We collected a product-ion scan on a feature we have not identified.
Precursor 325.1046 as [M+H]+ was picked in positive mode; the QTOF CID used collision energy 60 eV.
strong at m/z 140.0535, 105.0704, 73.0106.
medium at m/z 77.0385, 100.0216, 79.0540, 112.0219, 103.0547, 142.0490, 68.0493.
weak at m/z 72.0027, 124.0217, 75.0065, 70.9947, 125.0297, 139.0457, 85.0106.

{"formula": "C15H20N2O2S2", "groups": "sulfonamide; benzene ring; thiazole", "smiles": "Cc1cccc(CS(=O)(=O)NC(C)(C)c2nc(C)cs2)c1", "name": "N-[2-(4-methyl-1,3-thiazol-2-yl)propan-2-yl]-1-(3-methylphenyl)methanesulfonamide"}
